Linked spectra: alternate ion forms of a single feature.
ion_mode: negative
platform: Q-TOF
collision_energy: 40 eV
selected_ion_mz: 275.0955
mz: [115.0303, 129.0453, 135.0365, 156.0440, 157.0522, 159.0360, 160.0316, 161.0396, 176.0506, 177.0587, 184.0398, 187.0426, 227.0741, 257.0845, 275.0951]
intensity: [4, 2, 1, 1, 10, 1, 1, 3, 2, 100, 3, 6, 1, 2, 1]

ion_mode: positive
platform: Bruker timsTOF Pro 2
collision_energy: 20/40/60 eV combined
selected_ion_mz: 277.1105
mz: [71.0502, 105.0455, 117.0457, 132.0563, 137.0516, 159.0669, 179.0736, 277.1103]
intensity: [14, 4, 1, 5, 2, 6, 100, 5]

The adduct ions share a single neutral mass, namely 276.1028 from 275.0955 as [M-H]-, 276.1032 from 277.1105 as [M+H]+.
formula: C13H13FN4O2
fragments: from the [M-H]- precursor, 187.0426 C9H4FN4-, 177.0587 C8H6FN4-, 157.0522 C8H5N4-
smiles: O=C(Nc1cccc(F)c1-c1nc[nH]n1)C1CCCO1
